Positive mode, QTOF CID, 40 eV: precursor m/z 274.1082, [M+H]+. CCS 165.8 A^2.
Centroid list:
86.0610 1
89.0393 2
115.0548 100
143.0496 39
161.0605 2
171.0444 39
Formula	C15H15NO4
Smiles	O=C(O)CCCNC(=O)c1cccc(-c2ccoc2)c1
